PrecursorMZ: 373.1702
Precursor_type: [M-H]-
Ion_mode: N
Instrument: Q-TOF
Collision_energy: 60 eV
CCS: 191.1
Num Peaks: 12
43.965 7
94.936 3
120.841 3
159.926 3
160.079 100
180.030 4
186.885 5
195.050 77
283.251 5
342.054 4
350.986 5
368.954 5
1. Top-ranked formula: C19H26N4O2S
2. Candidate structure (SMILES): CC(NS(=O)(=O)c1ccc2c(c1)CCCC2)c1nnc2n1CCCCC2
